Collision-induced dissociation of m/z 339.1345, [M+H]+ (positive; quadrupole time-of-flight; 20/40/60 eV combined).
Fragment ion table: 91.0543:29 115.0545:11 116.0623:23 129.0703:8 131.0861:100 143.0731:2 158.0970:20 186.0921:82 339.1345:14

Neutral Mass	338.1267
Precursor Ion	C19H19N2O4+
Fragments	186.0921 C12H12NO+; 158.0970 C11H12N+; 91.0543 C7H7+
Formula	C19H18N2O4
Rdbe	12
Groups	ester, methoxy, benzene ring, pyridine
Smiles	COC(=O)c1ccc(=O)n(Cc2coc(-c3ccc(C)cc3C)n2)c1
